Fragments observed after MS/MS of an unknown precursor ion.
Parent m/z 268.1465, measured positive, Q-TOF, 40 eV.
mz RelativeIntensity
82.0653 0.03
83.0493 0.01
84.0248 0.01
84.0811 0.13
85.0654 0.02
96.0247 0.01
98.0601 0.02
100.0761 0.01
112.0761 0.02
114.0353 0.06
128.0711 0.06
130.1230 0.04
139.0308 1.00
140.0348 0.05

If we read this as [M+H]+, the neutral should be 268.1465 - 1.0073 = 267.1392 Da.
10 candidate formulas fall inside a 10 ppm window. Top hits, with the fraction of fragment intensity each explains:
C14H22NO2P +1.5 ppm, 91%
C13H18FN3O2 +3.4 ppm, 97%
C16H17N3O +7.7 ppm, 91%
Alternative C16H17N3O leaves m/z 128.0711 unexplained; C13H18FN3O2 annotates it as C6H10NO2+.
Most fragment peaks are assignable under C13H18FN3O2, so it is kept (+3.4 ppm, RDBE 6).
Explained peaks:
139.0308 C6H4FN2O+, loss of C7H15NO
130.1230 C7H16NO+, loss of C6H3FN2O
128.0711 C6H10NO2+, loss of C7H9FN2
84.0811 C5H10N+, loss of C8H9FN2O2
Observed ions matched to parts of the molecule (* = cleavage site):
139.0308 *C(=O)Nc1ccncc1F
130.1230 *N1CCC(COCC)C1
128.0711 *OCC1CCN(C(*)=O)C1
84.0811 *CC1CCN(*)C1
Best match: 3-(ethoxymethyl)-N-(3-fluoropyridin-4-yl)pyrrolidine-1-carboxamide (C13H18FN3O2), SMILES CCOCC1CCN(C(=O)Nc2ccncc2F)C1
WARNING: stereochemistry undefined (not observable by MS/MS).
